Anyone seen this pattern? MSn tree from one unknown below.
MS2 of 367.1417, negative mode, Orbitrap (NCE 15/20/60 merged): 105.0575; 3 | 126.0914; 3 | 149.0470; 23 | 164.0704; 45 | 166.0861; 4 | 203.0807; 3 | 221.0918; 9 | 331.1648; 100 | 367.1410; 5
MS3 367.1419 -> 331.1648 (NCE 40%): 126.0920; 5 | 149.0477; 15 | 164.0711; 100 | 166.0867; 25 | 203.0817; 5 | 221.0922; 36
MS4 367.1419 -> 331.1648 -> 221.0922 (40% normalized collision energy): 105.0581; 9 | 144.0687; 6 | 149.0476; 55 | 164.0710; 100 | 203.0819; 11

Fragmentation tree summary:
C18H24ClN2O4- -(ClH)-> C18H23N2O4- -(C7H10O)-> C11H13N2O3-
Precursor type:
[M+Cl]-
Deduce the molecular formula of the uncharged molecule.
C18H24N2O4
Canonical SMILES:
c1(NC(=O)CNC(=O)C2CCCCC2)ccc(C(=O)OC)cc1C
